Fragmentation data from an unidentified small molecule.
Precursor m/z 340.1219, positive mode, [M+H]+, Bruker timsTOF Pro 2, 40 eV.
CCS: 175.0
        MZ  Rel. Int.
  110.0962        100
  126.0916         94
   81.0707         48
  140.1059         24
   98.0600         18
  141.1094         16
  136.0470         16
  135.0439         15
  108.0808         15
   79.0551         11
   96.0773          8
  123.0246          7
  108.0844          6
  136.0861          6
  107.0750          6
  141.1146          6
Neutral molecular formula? C16H21NO5S. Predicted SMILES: Cc1ccc(S(=O)(=O)N2CCOC(C)(C3CC3)C2)cc1C(=O)O.
